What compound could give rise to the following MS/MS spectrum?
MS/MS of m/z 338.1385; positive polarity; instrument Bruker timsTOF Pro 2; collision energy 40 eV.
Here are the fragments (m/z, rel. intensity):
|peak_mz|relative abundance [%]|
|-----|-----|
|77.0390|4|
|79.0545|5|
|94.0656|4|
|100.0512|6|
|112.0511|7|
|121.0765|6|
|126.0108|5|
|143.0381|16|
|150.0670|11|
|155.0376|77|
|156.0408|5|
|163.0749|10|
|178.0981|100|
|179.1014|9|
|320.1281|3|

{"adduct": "[M+H]+", "neutral_mass": "337.1306", "precursor_ion": "C15H21ClN5O2+", "fragments": "178.0981 C9H12N3O+, 155.0376 C7H8ClN2+, 150.0670 C7H8N3O+, 143.0381 C6H8ClN2+, 126.0108 C6H5ClN+, 121.0765 C7H9N2+, 112.0511 C4H6N3O+, 100.0512 C3H6N3O+", "formula": "C15H20ClN5O2", "rdbe": "8", "groups": "alcohol; aniline nitrogen; pyridine; aryl chloride", "smiles": "Cc1ccnc(NCC2CC(c3n[nH]c(=O)n3C)CC2O)c1Cl"}
